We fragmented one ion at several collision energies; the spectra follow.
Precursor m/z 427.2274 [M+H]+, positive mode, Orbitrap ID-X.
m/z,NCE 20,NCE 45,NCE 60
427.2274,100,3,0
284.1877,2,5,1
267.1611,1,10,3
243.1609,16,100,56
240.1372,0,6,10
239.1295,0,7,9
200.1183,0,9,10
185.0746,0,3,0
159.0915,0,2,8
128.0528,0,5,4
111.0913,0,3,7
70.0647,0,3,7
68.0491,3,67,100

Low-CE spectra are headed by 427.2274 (C22H31N6OS+); high-CE spectra are headed by 68.0491 (C4H6N+).
Fragments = 243.1609 C14H19N4+; 200.1183 C12H14N3+; 68.0491 C4H6N+
Formula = C22H30N6OS
Class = Carboxylic acids and derivatives / Amino acids, peptides, and analogues
Smiles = Cc1cc(N2CCN(C3CNC(C(=O)N4CCSC4)C3)CC2)n(-c2ccccc2)n1
Name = Teneligliptin
